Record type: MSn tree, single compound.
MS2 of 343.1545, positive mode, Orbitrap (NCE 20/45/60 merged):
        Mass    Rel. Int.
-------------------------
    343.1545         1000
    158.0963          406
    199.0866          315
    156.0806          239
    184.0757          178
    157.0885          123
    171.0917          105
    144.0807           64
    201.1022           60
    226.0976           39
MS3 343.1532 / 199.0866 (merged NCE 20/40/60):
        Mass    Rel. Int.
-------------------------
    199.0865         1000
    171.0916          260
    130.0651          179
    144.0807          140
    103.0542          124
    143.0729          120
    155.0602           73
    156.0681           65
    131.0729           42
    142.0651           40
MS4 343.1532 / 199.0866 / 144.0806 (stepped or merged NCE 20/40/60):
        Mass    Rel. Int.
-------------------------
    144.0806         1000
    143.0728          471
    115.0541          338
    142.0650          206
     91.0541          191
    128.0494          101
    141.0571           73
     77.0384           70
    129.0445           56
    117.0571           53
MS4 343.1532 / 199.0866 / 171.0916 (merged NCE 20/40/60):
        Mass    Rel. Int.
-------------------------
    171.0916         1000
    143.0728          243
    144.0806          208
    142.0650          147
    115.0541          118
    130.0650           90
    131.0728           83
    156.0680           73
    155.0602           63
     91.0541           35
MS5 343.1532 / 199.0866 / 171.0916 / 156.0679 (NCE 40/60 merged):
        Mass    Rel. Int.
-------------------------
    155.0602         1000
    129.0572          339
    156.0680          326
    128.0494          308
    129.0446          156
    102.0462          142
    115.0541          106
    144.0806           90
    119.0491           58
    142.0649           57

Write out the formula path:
C21H19N4O+, minus C9H8N2 gives C12H11N2O+, minus C2HNO gives C10H10N+
C21H19N4O+, minus C9H8N2 gives C12H11N2O+, minus CO gives C11H11N2+, minus CH3 gives C10H8N2+
Which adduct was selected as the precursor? [M+H]+
Write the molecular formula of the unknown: C21H18N4O
Give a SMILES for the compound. c1cc(C)cc2cc(C(=O)NN=Cc3c[nH]c4ccccc34)c(C)nc12
